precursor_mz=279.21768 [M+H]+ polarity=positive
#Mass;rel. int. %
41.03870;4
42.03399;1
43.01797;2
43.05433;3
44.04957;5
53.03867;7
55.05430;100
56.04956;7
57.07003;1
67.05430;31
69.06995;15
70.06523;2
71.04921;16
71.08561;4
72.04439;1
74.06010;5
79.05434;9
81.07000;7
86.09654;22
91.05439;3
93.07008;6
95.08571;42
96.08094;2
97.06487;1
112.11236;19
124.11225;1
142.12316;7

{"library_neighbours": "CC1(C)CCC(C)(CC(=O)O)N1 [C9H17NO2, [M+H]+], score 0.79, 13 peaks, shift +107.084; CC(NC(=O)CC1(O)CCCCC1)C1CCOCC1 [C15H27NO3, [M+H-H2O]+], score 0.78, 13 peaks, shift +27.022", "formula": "C15H26N4O", "fragments": "95.08571 C7H11+, 67.05430 C5H7+, 55.05430 C4H7+", "smiles": "CC(NC1CCOC2(CCC2)C1)C(C)(C)n1cncn1", "instrument": "Orbitrap ID-X", "collision_energy": "NCE 60"}
